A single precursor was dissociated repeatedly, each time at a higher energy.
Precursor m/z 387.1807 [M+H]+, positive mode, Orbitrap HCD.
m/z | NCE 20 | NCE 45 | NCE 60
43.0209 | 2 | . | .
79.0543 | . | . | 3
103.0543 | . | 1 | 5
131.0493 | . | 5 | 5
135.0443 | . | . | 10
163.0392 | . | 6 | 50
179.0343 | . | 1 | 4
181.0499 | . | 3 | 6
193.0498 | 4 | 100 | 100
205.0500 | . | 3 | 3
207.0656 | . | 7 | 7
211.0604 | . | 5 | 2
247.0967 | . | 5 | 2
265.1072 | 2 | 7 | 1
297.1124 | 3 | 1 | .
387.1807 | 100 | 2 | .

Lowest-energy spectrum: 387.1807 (C22H27O6+) on top. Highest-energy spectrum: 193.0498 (C10H9O4+) on top.
1. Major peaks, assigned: 193.0498 C10H9O4+, 163.0392 C9H7O3+, 135.0443 C8H7O2+
2. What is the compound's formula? C22H26O6
3. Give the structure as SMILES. C1(=O)CC(c2ccccc2)Oc2c(CC(O)C(C)(C)O)c(OC)cc(OC)c21
